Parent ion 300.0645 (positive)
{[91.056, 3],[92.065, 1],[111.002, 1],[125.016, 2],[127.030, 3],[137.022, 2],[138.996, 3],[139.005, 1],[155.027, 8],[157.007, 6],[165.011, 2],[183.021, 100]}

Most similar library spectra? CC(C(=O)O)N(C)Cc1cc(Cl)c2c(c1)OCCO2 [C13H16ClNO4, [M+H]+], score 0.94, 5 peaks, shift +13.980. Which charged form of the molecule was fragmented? [M+H]+. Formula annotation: C13H14ClNO5. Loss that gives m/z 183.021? C4H7NO3. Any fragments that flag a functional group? 91.056 = benzyl/tropylium. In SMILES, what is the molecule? CN(CC(=O)O)C(=O)Cc1cc(Cl)c2c(c1)OCCO2. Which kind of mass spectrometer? Bruker timsTOF Pro 2. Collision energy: 40 eV. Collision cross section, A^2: 168.4.
